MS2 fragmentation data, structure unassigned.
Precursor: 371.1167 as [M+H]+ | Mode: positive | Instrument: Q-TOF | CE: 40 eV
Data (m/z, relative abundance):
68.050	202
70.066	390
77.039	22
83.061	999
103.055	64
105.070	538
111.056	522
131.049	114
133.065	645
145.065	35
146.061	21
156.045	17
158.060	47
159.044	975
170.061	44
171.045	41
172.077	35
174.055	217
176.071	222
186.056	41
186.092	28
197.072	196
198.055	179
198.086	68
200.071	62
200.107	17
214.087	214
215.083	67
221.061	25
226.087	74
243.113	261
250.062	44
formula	C20H19ClN2O3
rdbe	12
smiles	c1ccc(Cl)c(OCc2c(C(=O)NC3CCNC3)oc3ccccc23)c1
name	3-[(2-chlorophenoxy)methyl]-N-(pyrrolidin-3-yl)-1-benzofuran-2-carboxamide
